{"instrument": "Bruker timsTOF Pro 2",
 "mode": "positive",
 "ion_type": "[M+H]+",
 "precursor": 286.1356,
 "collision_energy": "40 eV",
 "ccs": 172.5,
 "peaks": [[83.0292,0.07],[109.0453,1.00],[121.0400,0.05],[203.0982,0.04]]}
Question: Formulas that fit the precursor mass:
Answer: C16H16FN3O (+2.0 ppm), C10H18F3N3O3 (-6.0 ppm), C11H22F2NO3P (-7.8 ppm); 22 CHNOPSFCl formulas within 10 ppm
Question: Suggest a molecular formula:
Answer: C16H16FN3O
Question: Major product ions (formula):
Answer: 203.0982 C12H12FN2+; 121.0400 C6H5N2O+; 109.0453 C7H6F+
Question: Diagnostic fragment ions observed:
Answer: 109.0453 = fluorobenzyl
Question: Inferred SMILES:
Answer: C=CCNC(=O)c1ccc(NCc2cccc(F)c2)nc1
Question: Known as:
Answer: 6-{[(3-fluorophenyl)methyl]amino}-N-(prop-2-en-1-yl)pyridine-3-carboxamide
